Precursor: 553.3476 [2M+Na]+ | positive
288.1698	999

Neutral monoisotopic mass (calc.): 265.1790. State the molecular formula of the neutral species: C14H23N3O2. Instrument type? Bruker timsTOF Pro 2. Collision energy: 40 eV. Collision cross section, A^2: 245.5.
